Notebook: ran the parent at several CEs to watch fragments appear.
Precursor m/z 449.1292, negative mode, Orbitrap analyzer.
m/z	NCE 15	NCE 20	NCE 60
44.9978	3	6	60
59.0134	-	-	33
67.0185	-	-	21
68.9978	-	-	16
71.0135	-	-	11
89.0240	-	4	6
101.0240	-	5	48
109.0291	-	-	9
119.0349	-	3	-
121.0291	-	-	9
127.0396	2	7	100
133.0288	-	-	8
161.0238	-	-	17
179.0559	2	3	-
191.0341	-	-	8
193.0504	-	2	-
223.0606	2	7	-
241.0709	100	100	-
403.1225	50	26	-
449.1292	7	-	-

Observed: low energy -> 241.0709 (C11H13O6-) base peak; high energy -> 127.0396 (C6H7O3-) base peak.
Question: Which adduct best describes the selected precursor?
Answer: [M+HCOO]-
Question: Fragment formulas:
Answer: 403.1225 C17H23O11-; 241.0709 C11H13O6-; 161.0238 C9H5O3-; 127.0396 C6H7O3-; 101.0240 C4H5O3-; 71.0135 C3H3O2-; 68.9978 C3HO2-; 67.0185 C4H3O-
Question: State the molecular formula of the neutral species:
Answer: C17H24O11
Question: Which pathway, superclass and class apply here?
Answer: Terpenoids > Monoterpenoids > Iridoids monoterpenoids
Question: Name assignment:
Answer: Gardenoside
Question: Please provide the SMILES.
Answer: COC(=O)C1=COC(OC2OC(CO)C(O)C(O)C2O)C2C1C=CC2(O)CO
Question: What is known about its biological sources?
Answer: Gardenia jasminoides, Galium mollugo, Catunaregam nilotica, Tocoyena formosa and others
